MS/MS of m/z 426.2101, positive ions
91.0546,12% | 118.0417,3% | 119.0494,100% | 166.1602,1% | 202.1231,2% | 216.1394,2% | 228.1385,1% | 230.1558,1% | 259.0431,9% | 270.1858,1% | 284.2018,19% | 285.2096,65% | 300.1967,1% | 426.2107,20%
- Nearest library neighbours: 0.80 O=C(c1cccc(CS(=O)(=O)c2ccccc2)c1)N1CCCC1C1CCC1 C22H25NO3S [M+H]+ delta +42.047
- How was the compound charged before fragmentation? [M+H]+
- Based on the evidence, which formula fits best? C25H31NO3S
- Major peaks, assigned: 285.2096 C19H27NO+; 284.2018 C19H26NO+; 259.0431 C14H11O3S+; 119.0494 C8H7O+; 118.0417 C8H6O+; 91.0546 C7H7+
- Diagnostic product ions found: 91.0546 = benzyl/tropylium
- What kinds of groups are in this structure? amide; sulfone; benzene ring; piperidine
- Annotated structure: O=C(c1cccc(CS(=O)(=O)c2ccccc2)c1)N1CCCC2(CCCCCC2)C1
- Any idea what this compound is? 2-{3-[(benzenesulfonyl)methyl]benzoyl}-2-azaspiro[5.6]dodecane
- MS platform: Bruker timsTOF Pro 2
- CE: 40 eV
- Collision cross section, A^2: 202.2
